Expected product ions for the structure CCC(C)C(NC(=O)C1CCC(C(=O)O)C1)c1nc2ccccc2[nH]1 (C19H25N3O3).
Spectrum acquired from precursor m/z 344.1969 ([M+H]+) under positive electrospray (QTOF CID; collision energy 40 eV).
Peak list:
moz = [67.0546,95.0493,119.0607,131.0607,132.0681,172.0996,187.1234];
ab = [6,6,7,16,13,5,100];
label = ["C5H7+","C6H7O+","C7H7N2+","C8H7N2+","C8H8N2+","C11H12N2+","C12H15N2+"]
CCS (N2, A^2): 183.3
